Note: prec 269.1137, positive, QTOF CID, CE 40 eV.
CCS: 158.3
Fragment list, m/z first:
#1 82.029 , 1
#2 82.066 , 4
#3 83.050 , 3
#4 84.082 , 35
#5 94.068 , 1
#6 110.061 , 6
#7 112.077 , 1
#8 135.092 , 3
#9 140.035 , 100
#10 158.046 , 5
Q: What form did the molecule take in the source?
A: [M+H]+
Q: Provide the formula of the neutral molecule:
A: C12H16N2O5
Q: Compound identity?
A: 2-{N-cyclopropyl-1-[5-(methoxymethyl)-1,2-oxazol-3-yl]formamido}propanoic acid
Q: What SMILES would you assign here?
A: COCc1cc(C(=O)N(C2CC2)C(C)C(=O)O)no1
